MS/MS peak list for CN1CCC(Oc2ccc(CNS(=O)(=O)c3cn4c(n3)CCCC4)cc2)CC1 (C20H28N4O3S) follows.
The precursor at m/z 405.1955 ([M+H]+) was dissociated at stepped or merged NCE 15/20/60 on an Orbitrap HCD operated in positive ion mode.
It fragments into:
Large, above 30% of base peak: 98.096
Medium, 5-30%: 55.054, 70.065, 204.138, 405.195
Small, below 5%: 44.050
